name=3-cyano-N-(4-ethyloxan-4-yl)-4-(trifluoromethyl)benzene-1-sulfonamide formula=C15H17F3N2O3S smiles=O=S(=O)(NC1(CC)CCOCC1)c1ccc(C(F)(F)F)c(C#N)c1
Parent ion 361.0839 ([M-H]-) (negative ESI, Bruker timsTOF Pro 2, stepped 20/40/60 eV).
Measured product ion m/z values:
Intense, above 30% of base peak: m/z 170.0228 [C8H3F3N-], 361.0851 [C15H16F3N2O3S-]
Moderate, 5-30%: m/z 150.0164 [C8H2F2N-], 185.0333, 239.0809, 297.1230
Faint, below 5%: m/z 130.0099 [C8HFN-], 169.0773, 184.0350
CCS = 170.0
